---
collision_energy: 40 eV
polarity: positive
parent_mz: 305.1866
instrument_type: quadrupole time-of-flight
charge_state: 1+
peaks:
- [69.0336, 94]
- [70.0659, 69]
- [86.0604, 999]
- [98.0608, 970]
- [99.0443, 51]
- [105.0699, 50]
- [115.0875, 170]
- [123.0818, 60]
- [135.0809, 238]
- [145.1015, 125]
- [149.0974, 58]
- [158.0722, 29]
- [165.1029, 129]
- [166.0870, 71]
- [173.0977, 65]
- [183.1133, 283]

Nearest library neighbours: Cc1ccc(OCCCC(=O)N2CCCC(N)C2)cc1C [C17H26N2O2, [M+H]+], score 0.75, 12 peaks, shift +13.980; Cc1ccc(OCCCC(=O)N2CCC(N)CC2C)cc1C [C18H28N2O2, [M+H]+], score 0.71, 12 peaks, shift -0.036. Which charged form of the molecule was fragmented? [M+H]+. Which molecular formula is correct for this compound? C17H24N2O3. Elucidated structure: C(COc1ccc(C)c(C)c1)CC(=O)NC1CCC(=O)NC1.
